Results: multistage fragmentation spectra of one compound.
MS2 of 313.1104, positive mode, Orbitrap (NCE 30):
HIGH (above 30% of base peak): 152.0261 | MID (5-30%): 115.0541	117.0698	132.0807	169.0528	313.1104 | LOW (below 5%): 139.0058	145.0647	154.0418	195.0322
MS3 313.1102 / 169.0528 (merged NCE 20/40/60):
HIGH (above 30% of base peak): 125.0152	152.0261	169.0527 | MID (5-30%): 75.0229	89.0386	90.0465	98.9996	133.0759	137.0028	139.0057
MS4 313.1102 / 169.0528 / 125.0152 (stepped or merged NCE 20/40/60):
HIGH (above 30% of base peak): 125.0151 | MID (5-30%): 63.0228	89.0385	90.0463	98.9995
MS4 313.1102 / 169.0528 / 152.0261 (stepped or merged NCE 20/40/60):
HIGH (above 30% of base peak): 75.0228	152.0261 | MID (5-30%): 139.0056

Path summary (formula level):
C18H18ClN2O+, minus C10H8O gives C8H10ClN2+, minus CH4N2 gives C7H6Cl+
C18H18ClN2O+, minus C10H8O gives C8H10ClN2+, minus H3N gives C8H7ClN+
Ionized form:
[M+H]+
Write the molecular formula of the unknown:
C18H17ClN2O
Structure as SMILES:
CC(=NNC(=O)C1CC1c1ccccc1)c1ccccc1Cl
